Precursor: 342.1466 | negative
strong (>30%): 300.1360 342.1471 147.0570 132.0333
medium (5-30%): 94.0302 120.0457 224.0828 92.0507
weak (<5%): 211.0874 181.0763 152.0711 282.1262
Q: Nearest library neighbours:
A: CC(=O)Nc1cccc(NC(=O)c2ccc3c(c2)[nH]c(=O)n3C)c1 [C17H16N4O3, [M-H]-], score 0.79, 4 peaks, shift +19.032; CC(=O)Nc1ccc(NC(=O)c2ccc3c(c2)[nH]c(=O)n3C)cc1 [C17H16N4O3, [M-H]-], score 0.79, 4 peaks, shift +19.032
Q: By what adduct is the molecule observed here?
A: [M-H]-
Q: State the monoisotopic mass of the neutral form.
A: 343.1532
Q: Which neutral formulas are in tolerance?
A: C18H21N3O4 (+2.0 ppm), C13H22ClN7O2 (+4.4 ppm), C14H17N9O2 (+9.8 ppm); 50 CHNOPSFCl formulas within 10 ppm
Q: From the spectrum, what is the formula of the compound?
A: C18H21N3O4
Q: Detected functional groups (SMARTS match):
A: amide; methoxy; benzene ring; pyridine
Q: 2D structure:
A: COCCn1cc(C(=O)Nc2ccccc2N(C)C(C)=O)ccc1=O
Q: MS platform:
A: Bruker timsTOF Pro 2
Q: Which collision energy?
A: stepped 20/40/60 eV
Q: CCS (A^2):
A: 180.8
